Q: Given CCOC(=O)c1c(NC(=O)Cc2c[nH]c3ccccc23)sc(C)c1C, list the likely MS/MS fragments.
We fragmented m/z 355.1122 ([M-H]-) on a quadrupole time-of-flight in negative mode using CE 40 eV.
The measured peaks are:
strong (>30%): 152.018 [C7H6NOS-]
medium (5-30%): 118.030 124.022 [C6H6NS-] 125.007 [C6H5OS-] 128.051 [C9H6N-] 130.066 [C9H8N-] 136.023 [C7H6NS-] 309.071 [C17H13N2O2S-]
